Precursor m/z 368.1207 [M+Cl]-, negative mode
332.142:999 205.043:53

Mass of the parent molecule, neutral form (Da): 333.1511
Best-fit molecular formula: C17H23N3O2S
Best-matching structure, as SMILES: COc1ccc(-c2cnc(SCCNC(=O)C(C)(C)C)[nH]2)cc1
MS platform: Orbitrap ID-X
Collision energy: 20% (normalized)
